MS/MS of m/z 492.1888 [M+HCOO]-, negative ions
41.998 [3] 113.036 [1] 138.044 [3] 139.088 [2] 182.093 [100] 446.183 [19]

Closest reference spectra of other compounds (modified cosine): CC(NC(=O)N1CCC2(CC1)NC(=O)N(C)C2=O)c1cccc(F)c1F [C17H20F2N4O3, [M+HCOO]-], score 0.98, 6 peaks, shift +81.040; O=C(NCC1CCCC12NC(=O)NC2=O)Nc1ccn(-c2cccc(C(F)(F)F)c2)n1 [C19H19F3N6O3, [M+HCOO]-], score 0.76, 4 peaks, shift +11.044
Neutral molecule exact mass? 447.1907
Formula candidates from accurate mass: C24H25N5O4 (-0.1 ppm), C16H26F5N5O4 (+0.2 ppm), C16H29N7O6S (+1.3 ppm); 77 CHNOPSFCl formulas within 5 ppm
Give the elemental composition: C24H25N5O4
Peak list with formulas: 446.183 C24H24N5O4-; 182.093 C8H12N3O2-
Structure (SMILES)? CN1C(=O)NC2(CCN(C(=O)Nc3cccc(C(=O)N4CCc5ccccc54)c3)CC2)C1=O
MS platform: Orbitrap ID-X
Which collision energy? merged NCE 15/20/60
